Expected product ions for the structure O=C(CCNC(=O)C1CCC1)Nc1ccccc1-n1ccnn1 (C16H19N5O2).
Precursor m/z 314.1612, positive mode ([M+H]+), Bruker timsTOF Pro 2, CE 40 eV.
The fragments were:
m/z;Abundance;Ion
83.049;99.2;C5H7O+
84.081;15.0;C5H10N+
100.077;32.6;C5H10NO+
106.065;21.0;C7H8N+
112.076;45.9;C6H10NO+
116.050;40.9;C8H6N+
117.059;5.8;C8H7N+
132.068;13.5;C8H8N2+
133.077;100.0;C8H9N2+
145.076;7.1;C9H9N2+
154.087;46.1;C8H12NO2+
157.075;9.4;C10H9N2+
159.089;7.1;
161.083;64.8;C8H9N4+
169.077;33.9;C11H9N2+
187.087;9.3;C11H11N2O+
Collision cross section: 170.8
